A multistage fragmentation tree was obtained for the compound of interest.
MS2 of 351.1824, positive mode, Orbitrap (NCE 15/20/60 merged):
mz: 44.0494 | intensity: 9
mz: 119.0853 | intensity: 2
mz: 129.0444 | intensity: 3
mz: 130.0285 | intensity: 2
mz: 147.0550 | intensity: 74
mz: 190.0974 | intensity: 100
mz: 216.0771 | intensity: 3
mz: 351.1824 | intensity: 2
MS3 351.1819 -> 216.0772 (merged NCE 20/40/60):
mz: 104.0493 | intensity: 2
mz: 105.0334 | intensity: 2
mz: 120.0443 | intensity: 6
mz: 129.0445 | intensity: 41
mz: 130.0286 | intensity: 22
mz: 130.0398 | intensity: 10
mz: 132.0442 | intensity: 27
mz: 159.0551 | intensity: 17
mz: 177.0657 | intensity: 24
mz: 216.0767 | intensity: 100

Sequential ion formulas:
C20H23N4O2+ -(C9H13N)-> C11H10N3O2+
Adduct	[M+H]+
Formula	C20H22N4O2
Smiles	Cc1cccc(CCNC(=O)N(C)Cc2nc3ccccc3c(=O)[nH]2)c1
